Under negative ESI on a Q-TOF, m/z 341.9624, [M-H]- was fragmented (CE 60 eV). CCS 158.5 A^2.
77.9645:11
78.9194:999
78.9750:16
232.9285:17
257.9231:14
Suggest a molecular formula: C10H12BrF2NO3S
Any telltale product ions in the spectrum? 78.9194 = bromide
Structure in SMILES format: Cc1c(Br)cccc1S(=O)(=O)NCC(F)(F)CO
